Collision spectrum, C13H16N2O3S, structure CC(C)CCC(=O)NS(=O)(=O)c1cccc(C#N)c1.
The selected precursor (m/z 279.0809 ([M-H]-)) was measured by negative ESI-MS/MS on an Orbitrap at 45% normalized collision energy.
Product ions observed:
* pk 279.080 22 (C13H15N2O3S-)
* pk 181.007 47 (C7H5N2O2S-)
* pk 165.996 67 (C7H4NO2S-)
* pk 118.029 999
* pk 117.045 120
* pk 114.092 71 (C6H12NO-)
* pk 102.034 126 (C7H4N-)
* pk 41.998 40 (CNO-)
